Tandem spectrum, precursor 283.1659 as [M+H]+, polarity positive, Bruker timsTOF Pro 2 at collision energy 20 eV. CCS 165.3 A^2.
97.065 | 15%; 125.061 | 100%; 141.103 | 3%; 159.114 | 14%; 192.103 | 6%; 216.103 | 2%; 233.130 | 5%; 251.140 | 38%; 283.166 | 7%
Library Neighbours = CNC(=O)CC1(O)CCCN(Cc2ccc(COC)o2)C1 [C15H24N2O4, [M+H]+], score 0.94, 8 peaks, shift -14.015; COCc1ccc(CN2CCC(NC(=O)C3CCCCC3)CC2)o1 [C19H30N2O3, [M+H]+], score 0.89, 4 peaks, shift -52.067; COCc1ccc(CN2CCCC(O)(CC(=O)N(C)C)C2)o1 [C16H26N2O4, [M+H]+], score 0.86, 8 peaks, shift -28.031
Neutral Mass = 282.1580
Candidate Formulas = C14H22N2O4 (+2.4 ppm), C17H21F3 (-3.2 ppm), C12H27O5P (-3.5 ppm); 18 CHNOPSFCl formulas within 10 ppm
Formula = C14H22N2O4
Precursor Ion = C14H23N2O4+
Smiles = COCc1ccc(CN2CCCC(O)(CC(N)=O)C2)o1
